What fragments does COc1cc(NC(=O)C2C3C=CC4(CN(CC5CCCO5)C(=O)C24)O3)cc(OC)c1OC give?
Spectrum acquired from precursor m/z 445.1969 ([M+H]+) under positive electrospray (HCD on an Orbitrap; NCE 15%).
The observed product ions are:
> 30 %: [182.1176,262.1072]
5–30 %: [81.0334]
≤ 5 %: [182.0811,264.0865]
